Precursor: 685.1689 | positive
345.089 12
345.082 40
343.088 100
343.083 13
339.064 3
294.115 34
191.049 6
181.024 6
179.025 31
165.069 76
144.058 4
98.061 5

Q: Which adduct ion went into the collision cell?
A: [2M+H]+
Q: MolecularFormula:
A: C15H19ClN2O3S
Q: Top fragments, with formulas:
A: 191.049 C6H11N2O3S+, 179.025 C10H8ClO+, 165.069 C5H13N2O2S+
Q: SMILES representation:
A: CS(=O)(=O)NC1CCN(C(=O)C2CC2c2ccc(Cl)cc2)C1
Q: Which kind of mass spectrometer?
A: Bruker timsTOF Pro 2
Q: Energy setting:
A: 40 eV
Q: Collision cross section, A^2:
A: 253.8
